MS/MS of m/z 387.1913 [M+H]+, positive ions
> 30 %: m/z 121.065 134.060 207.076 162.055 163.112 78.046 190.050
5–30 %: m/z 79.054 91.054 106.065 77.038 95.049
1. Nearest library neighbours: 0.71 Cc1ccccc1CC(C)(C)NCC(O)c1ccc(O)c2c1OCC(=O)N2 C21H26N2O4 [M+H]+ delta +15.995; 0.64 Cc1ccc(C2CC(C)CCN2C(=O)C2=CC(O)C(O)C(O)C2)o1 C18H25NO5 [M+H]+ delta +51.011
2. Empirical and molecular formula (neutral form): C21H26N2O5
3. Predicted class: Organoheterocyclic compounds > Benzoxazines > Benzoxazinones
4. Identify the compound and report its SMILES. O1CC(=O)Nc2cc(O)cc(C(O)CNC(C)(C)Cc3ccc(OC)cc3)c21
5. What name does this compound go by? Olodaterol
6. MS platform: Orbitrap ID-X, MSn scans merged into one pseudo-MS2
7. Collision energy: stepped or merged NCE 20/30/40/60
